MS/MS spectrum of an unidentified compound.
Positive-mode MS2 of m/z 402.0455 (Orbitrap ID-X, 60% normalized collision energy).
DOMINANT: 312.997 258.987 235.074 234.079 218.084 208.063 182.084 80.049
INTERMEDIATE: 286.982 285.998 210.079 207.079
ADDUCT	[M+H]+
FORMULA	C18H16BrN3O3
SMILES	COC(=O)CCC1N=C(c2ccccn2)c2cc(Br)ccc2NC1=O
